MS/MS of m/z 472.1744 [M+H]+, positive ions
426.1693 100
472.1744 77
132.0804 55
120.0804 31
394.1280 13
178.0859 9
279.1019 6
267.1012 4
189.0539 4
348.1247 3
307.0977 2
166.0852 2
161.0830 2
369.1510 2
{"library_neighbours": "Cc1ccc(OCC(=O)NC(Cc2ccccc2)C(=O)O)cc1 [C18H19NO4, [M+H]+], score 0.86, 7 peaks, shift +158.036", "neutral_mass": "471.1682", "formula": "C28H25NO6", "diagnostic_ions": "120.0804 = phenylalanine immonium", "class": "Carboxylic acids and derivatives / Amino acids, peptides, and analogues", "groups": "carboxylic acid; amide; benzene ring", "smiles": "N(C(=O)COc1ccc2c(C)c(Cc3ccccc3)c(=O)oc2c1)C(Cc1ccccc1)C(=O)O", "instrument": "Orbitrap ID-X", "collision_energy": "NCE 20%"}
